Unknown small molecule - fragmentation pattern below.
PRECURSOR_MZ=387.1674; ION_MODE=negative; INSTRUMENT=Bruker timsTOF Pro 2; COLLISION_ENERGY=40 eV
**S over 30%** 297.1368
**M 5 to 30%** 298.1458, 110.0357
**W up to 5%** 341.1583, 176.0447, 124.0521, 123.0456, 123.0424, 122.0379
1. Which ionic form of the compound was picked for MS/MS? [M+HCOO]-
2. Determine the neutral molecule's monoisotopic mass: 342.1692
3. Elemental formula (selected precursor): C19H23N4O5-
4. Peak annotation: 297.1368 C16H17N4O2-, 176.0447 C8H6N3O2-, 110.0357 C4H4N3O-
5. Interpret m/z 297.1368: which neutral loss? C3H6O3
6. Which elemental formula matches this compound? C18H22N4O3
7. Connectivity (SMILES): c1(OCCO)cncc(NCC2CC(=O)N(C)C2c2ccccc2)n1
